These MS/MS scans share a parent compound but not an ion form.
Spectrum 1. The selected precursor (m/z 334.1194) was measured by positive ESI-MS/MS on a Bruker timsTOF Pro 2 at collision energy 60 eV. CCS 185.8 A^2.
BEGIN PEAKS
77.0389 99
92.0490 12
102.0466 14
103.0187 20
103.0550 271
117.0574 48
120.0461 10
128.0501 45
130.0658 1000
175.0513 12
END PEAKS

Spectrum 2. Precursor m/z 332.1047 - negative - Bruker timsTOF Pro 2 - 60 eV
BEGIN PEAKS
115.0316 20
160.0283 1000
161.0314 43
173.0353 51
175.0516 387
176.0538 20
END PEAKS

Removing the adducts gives 333.1121 from 334.1194 as [M+H]+; 333.1120 from 332.1047 as [M-H]-.
FORMULA	C19H15N3O3
FRAGMENTS	from the [M-H]- precursor, 175.0516 C9H7N2O2-; 173.0353 C9H5N2O2-; 160.0283 C8H4N2O2-
SMILES	c1cc(NC(=O)Cc2c[nH]c3ccccc23)cc2c1C(=O)N(C)C2=O
